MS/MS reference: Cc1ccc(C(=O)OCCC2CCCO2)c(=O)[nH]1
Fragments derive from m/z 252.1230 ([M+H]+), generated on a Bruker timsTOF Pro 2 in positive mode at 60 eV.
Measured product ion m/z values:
66.046:3[C5H6+] 71.049:7[C4H7O+] 77.039:14 79.055:33[C6H7+] 80.049:100[C5H6N+] 81.033:5[C5H5O+] 81.070:23[C6H9+] 108.044:76[C6H6NO+] 136.040:74[C7H6NO2+]
